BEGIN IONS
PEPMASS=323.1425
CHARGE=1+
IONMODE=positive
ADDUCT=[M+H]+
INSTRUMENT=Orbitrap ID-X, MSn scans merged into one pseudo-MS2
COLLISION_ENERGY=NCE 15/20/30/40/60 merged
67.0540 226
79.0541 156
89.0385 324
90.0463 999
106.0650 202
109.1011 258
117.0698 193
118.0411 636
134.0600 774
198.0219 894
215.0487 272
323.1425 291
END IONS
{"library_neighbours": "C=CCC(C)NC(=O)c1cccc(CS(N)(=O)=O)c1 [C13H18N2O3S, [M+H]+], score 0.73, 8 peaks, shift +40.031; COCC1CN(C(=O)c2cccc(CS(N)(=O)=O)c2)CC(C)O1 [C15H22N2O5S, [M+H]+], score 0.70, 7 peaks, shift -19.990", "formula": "C16H22N2O3S", "smiles": "C1CCCCC12CC2NC(=O)c1cccc(CS(N)(=O)=O)c1"}
